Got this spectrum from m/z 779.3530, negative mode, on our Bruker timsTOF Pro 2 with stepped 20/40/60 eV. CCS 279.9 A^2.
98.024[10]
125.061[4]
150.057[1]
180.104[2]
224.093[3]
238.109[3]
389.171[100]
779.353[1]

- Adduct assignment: [2M-H]-
- Theoretical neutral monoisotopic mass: 390.1791
- What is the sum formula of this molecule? C20H26N2O6
- SMILES: COc1ccc(N2CC(C(=O)NC3CCC(C(=O)O)CC3)CC2=O)cc1OC
